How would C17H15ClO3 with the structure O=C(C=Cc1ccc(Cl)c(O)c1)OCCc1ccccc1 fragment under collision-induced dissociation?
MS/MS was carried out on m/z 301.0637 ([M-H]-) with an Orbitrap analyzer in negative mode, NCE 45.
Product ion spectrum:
dominant (above 30% of base peak) | 197.0013 [C9H6ClO3-]
intermediate (5-30%) | 301.0643 [C17H14ClO3-], 153.0113 [C8H6ClO-], 117.0347 [C8H5O-]
minor (below 5%) | 178.9907 [C9H4ClO2-], 161.0246 [C9H5O3-], 152.0036 [C8H5ClO-]
